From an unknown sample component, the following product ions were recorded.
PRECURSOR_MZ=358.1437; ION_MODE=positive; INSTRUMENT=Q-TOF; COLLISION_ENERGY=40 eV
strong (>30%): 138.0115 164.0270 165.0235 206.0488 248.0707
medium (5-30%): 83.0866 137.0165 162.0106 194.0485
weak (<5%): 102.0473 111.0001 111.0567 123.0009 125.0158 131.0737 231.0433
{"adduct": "[M+H]+", "neutral_mass": "357.1356", "precursor_ion": "C18H21ClN5O+", "fragments": "248.0707 C11H11ClN5+, 206.0488 C10H9ClN3+, 194.0485 C9H9ClN3+", "diagnostic_ions": "125.0158 = chlorobenzyl", "formula": "C18H20ClN5O", "rdbe": "11", "groups": "benzene ring; aryl chloride", "smiles": "C1CCCCC1c1nc(Cn2nnc(-c3ccc(Cl)cc3)c2C)no1"}
